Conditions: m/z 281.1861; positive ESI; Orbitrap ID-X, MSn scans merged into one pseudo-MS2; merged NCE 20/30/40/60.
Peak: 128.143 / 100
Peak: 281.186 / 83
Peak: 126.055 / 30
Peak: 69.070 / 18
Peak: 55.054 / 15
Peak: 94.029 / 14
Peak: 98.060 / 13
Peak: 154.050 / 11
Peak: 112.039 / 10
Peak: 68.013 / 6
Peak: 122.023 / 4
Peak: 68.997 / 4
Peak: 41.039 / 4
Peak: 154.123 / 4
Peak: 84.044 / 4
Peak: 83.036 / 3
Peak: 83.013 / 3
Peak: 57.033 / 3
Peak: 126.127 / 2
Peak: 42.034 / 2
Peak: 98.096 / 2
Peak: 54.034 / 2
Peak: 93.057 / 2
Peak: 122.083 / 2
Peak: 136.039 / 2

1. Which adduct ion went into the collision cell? [M+H]+
2. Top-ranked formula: C15H24N2O3
3. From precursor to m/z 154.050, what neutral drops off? C8H17N
4. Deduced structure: CCC1CCCN(C(=O)CCc2cc(OC)no2)CC1
